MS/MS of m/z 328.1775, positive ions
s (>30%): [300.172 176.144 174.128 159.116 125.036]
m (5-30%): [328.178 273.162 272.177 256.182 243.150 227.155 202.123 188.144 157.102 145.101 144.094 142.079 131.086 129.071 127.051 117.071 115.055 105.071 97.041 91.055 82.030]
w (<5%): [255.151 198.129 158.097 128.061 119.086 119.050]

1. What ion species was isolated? [M+H]+
2. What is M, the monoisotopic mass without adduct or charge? 327.1695
3. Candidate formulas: C17H21N5O2 (+2.1 ppm), C13H29NO6S (-4.1 ppm), C14H25N5O2S (-8.2 ppm); 30 CHNOPSFCl formulas within 10 ppm
4. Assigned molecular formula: C17H21N5O2
5. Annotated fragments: 202.123 C13H16NO+; 176.144 C12H18N+; 174.128 C12H16N+; 159.116 C12H15+; 144.094 C11H12+; 131.086 C10H11+; 129.071 C10H9+; 105.071 C8H9+
6. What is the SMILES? Cc1ccc(C2(C)CCN(C(=O)c3cn(CC(N)=O)nn3)C2)cc1
7. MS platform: Bruker timsTOF Pro 2
8. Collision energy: 20/40/60 eV combined
9. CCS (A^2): 182.5
